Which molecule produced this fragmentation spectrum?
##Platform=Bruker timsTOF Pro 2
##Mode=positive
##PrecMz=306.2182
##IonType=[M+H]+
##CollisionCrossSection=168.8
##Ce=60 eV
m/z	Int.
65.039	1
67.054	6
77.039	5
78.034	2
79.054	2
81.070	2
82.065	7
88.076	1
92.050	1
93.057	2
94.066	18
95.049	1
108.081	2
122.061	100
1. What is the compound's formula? C17H27N3O2
2. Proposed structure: CC1(N2CCOCC2)CCN(C(=O)c2ccc(C)n2C)CC1
3. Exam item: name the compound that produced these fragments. 4-[1-(1,5-dimethyl-1H-pyrrole-2-carbonyl)-4-methylpiperidin-4-yl]morpholine
